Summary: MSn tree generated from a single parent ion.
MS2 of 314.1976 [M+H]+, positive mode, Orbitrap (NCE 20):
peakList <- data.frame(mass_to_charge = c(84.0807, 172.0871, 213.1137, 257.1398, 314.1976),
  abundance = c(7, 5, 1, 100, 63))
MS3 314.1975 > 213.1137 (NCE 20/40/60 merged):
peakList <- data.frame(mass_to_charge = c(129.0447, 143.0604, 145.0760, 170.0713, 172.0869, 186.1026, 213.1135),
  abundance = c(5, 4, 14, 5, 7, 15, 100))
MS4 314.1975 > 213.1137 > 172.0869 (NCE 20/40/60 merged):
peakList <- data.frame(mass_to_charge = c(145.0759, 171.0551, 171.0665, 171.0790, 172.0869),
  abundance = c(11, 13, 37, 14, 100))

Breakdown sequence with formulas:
C17H24N5O+ -(C5H11NO)-> C12H13N4+ -(C2H3N)-> C10H10N3+
Q: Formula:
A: C17H23N5O
Q: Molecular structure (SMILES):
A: CN1CCN(c2nc3ccccc3nc2N2CCOCC2)CC1
